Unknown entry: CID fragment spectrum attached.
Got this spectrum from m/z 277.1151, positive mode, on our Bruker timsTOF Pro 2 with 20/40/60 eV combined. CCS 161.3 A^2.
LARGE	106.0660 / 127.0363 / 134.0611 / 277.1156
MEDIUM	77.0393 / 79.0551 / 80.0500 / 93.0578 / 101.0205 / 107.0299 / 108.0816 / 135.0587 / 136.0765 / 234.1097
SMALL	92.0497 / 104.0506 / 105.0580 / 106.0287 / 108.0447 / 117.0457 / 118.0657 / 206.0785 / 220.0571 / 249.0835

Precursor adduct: [M+H]+
Based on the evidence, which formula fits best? C15H14F2N2O
Any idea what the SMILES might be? O=C(NCc1cc(F)cc(F)c1)c1[nH]ccc1C1CC1
